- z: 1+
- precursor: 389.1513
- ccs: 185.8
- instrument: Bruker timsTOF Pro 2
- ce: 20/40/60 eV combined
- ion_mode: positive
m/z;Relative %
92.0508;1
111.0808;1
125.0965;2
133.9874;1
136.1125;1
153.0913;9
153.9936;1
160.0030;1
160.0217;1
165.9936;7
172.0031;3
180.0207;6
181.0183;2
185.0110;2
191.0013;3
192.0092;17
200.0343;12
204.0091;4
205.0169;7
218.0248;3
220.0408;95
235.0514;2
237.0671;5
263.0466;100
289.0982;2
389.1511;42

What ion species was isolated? [M+H]+. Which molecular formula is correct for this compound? C18H23F3N2O2S. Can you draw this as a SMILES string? C(=C)(C)C1OCCCC1C(=O)N1CCC(c2nc(C(F)(F)F)cs2)CC1.
